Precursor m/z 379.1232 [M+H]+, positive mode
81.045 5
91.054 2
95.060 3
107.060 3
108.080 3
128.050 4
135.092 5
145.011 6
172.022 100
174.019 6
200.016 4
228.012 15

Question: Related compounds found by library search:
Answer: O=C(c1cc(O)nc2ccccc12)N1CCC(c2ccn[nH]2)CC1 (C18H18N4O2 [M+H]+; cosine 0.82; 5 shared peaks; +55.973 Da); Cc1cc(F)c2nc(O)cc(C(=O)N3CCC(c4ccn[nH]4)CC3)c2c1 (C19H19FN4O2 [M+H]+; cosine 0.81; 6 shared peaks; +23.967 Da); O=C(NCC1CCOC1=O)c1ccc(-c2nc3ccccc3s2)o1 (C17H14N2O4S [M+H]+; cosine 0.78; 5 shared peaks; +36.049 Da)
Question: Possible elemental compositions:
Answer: C15H22O11 (-0.8 ppm), C20H18N4O2S (+2.3 ppm), C14H20F2N4O4S (-3.7 ppm); 144 CHNOPSFCl formulas within 10 ppm
Question: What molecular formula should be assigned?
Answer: C20H18N4O2S
Question: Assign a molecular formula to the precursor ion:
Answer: C20H19N4O2S+
Question: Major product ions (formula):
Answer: 228.012 C12H6NO2S+, 200.016 C11H6NOS+, 172.022 C10H6NS+, 135.092 C8H11N2+, 128.050 C9H6N+, 107.060 C6H7N2+, 81.045 C4H5N2+
Question: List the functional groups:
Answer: amide; benzene ring; piperidine; furan; imidazole; thiazole
Question: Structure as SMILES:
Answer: O=C(c1ccc(-c2nc3ccccc3s2)o1)N1CCC(c2c[nH]cn2)CC1
Question: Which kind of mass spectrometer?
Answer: Bruker timsTOF Pro 2
Question: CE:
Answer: 60 eV
Question: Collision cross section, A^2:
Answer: 184.8
